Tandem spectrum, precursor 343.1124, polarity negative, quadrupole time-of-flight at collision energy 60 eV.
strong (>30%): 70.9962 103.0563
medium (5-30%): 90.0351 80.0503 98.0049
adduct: [M-H]-
neutral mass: 344.1195
formula: C18H20N2O3S
fragments: 103.0563 C8H7-, 90.0351 C6H4N-, 80.0503 C5H6N-
smiles: Cc1csc(C(NC(=O)CCc2ccc(C(=O)O)cc2)C2CC2)n1
